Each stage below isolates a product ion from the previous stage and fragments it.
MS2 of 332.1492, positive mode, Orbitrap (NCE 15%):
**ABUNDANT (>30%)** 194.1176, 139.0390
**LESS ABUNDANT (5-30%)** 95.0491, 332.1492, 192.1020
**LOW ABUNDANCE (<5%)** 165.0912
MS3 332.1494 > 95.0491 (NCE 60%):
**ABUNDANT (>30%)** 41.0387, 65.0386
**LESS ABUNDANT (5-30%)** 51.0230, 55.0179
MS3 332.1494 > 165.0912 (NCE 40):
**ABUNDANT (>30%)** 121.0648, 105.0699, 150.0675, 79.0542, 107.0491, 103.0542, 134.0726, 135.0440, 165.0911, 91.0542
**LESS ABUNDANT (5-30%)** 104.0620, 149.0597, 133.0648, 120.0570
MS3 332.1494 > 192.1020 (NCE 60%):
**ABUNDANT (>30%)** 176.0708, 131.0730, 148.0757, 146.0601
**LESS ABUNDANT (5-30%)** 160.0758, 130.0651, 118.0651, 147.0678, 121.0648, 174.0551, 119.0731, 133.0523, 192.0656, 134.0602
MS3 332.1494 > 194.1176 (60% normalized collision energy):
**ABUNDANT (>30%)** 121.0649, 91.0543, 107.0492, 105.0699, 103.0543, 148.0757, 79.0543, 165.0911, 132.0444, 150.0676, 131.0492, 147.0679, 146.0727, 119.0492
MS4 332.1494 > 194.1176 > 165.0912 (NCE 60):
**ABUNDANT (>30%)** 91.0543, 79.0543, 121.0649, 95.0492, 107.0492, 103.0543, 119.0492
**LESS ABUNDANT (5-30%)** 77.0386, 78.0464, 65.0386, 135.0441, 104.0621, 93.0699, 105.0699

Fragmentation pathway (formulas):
C18H22NO5+ -(C12H15NO4)-> C6H7O+
C18H22NO5+ -(C8H9NO3)-> C10H13O2+
C18H22NO5+ -(C7H8O3)-> C11H14NO2+
C18H22NO5+ -(C7H6O3)-> C11H16NO2+ -(CH3N)-> C10H13O2+
Adduct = [M+H]+
Formula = C18H21NO5
Smiles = C1CN(C(C)c2ccc(C(=O)O)o2)Cc2cc(OC)c(OC)cc21
